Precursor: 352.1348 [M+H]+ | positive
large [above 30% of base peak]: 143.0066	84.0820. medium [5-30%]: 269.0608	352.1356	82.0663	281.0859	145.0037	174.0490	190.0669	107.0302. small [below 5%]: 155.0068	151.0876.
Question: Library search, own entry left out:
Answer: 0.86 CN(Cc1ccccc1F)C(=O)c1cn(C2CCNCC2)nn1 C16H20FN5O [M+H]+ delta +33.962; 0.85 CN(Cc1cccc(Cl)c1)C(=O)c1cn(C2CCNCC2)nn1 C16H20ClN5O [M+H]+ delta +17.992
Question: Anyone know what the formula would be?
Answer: C16H19ClFN5O
Question: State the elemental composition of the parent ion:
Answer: C16H20ClFN5O+
Question: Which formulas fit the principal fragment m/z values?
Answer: 269.0608 C11H11ClFN4O+, 143.0066 C7H5ClF+, 84.0820 C5H10N+
Question: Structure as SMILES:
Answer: c1(Cl)cc(F)ccc1CN(C)C(=O)c1cn(C2CCNCC2)nn1
Question: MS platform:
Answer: Bruker timsTOF Pro 2
Question: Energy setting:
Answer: 20/40/60 eV combined
Question: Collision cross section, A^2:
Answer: 180.9
